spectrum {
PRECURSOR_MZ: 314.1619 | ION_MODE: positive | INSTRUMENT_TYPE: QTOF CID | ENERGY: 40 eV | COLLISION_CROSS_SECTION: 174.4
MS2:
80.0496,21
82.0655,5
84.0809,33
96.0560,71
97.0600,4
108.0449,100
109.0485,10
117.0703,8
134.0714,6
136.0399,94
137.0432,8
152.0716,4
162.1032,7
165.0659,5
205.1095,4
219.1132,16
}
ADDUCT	[M+H]+
NEUTRAL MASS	313.1539
PRECURSOR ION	C16H20N5O2+
FRAGMENTS	219.1132 C12H15N2O2+, 162.1032 C9H12N3+, 136.0399 C7H6NO2+, 134.0714 C7H8N3+, 108.0449 C6H6NO+, 96.0560 C4H6N3+, 84.0809 C5H10N+, 80.0496 C5H6N+
DIAGNOSTIC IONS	84.0809 = tetrahydropyridinium (piperidine type)
FORMULA	C16H19N5O2
RDBE	10
GROUPS	amide, aniline nitrogen, piperidine
SMILES	O=C(c1cc(C2CC2)no1)N1CCC(Nc2cccnn2)CC1
